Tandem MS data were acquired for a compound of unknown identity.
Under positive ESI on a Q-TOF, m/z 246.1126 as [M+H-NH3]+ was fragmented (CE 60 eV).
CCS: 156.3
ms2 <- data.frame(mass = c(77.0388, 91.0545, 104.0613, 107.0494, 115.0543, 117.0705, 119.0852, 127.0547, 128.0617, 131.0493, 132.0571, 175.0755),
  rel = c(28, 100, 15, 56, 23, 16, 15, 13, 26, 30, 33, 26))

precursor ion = C14H16NO3+
diagnostic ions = 107.0494 = hydroxybenzyl, 91.0545 = benzyl/tropylium, 77.0388 = phenyl
formula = C14H18N2O3
groups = amide; phenol; benzene ring
smiles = CN(CC(N)=O)C(=O)c1cc2c(cc1O)CCCC2
